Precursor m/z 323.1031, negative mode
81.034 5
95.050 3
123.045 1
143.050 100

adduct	[M-H]-
neutral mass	324.1110
candidate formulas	C18H16N2O4 (-1.9 ppm), C19H17FN2S (+2.2 ppm), C18H22ClFS (-3.4 ppm), C11H21FN4O2S2 (+4.3 ppm); 32 CHNOPSFCl formulas within 5 ppm
formula	C18H16N2O4
precursor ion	C18H15N2O4-
smiles	Cc1occc1C(=O)NNC(=O)COc1ccc2ccccc2c1
instrument	Orbitrap ID-X
collision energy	60% (normalized)
